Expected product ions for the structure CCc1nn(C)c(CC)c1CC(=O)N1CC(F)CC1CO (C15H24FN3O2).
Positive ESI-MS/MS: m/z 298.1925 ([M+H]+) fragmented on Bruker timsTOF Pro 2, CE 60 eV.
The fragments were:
large [30-100%] at m/z 151.1234 [C9H15N2+], 123.0921 [C7H11N2+], 136.0997 [C8H12N2+].
medium [5-30%] at m/z 135.0921 [C8H11N2+], 121.0764 [C7H9N2+], 82.0655 [C5H8N+], 96.0814 [C6H10N+], 70.0659 [C4H8N+], 109.0764 [C6H9N2+].
CCS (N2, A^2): 172.7
